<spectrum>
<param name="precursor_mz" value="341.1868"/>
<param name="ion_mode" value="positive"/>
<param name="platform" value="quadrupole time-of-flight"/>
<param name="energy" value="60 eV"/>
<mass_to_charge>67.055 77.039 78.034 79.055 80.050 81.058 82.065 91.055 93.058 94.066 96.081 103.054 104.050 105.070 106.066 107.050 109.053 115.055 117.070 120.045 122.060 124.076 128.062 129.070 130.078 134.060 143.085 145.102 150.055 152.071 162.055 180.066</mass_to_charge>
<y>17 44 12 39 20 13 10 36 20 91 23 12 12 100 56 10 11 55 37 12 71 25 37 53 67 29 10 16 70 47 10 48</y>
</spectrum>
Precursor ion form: [M+H]+
Which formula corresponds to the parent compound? C20H24N2O3
In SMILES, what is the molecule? C1COCCC1c1nc(C(=O)N2CCC(c3ccccc3C)C2)co1
Assigned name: 4-[3-(2-methylphenyl)pyrrolidine-1-carbonyl]-2-(oxan-4-yl)-1,3-oxazole
